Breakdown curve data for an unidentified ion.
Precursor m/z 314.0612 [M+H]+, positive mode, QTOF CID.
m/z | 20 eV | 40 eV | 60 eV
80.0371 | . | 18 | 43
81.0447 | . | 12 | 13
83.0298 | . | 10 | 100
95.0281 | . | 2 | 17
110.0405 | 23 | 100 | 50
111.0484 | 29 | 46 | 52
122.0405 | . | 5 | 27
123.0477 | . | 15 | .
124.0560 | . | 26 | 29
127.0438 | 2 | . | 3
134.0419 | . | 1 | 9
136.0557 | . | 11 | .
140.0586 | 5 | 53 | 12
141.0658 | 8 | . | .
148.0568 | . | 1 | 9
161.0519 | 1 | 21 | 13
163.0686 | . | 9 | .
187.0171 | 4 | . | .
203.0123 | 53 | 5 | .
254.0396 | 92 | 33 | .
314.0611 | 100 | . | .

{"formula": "C12H12FN3O4S", "smiles": "COC(=O)Cn1cc(S(=O)(=O)Nc2ccc(F)cc2)cn1"}
